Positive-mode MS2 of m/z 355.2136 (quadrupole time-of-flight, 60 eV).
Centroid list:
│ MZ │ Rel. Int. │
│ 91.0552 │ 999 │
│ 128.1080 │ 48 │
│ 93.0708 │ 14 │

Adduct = [M+K]+
Neutral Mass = 316.2515
Candidate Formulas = C13H29FN8 (+1.6 ppm), C20H32N2O (-3.2 ppm), C18H37O2P (-8.5 ppm), C15H32N4O3 (+9.5 ppm); 6 CHNOPSFCl formulas within 10 ppm
Formula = C20H32N2O
Smiles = CC1(c2ccccc2)CCC(NCC2CCN(CCO)CC2)C1
Name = 2-(4-{[(3-methyl-3-phenylcyclopentyl)amino]methyl}piperidin-1-yl)ethan-1-ol
